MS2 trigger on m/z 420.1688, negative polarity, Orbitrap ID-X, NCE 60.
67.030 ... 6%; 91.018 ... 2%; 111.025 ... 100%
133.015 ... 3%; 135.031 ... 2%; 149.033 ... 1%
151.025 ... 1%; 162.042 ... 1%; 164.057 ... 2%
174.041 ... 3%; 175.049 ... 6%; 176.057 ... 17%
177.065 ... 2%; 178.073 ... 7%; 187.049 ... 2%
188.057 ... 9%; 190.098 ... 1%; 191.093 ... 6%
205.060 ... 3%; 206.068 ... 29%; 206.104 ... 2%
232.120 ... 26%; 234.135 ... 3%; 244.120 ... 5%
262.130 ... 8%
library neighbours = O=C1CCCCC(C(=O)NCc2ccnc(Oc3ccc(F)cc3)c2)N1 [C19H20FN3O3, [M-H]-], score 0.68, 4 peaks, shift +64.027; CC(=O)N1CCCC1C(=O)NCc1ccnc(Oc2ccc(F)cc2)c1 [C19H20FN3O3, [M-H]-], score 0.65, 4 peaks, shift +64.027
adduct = [M+HCOO]-
formula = C18H22FN5O3
fragments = 262.130 C12H16N5O2-, 206.068 C8H8N5O2-, 111.025 C6H4FO-
smiles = CC(C)(C)n1ncc2c(=O)[nH]c(NCC(O)COc3ccc(F)cc3)nc21
